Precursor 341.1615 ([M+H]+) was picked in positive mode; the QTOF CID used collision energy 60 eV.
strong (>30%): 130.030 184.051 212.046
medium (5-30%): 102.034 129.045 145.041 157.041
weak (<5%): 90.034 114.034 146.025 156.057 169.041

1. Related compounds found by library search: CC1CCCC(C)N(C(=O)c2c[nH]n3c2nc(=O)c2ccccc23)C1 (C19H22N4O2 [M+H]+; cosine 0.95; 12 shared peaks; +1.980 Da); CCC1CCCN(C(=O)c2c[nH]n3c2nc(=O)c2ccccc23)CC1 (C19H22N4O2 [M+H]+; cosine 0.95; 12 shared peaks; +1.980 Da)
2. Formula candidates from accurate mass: C18H20N4O3 (+2.0 ppm), C16H17FN8 (-5.3 ppm), C11H25FN6OS2 (+7.9 ppm); 50 CHNOPSFCl formulas within 10 ppm
3. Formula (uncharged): C18H20N4O3
4. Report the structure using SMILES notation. n12[nH]cc(C(=O)NC(C)CC3(O)CCC3)c1nc(=O)c1ccccc12
5. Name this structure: N-[1-(1-hydroxycyclobutyl)propan-2-yl]-5-oxo-1H,5H-pyrazolo[1,5-a]quinazoline-3-carboxamide
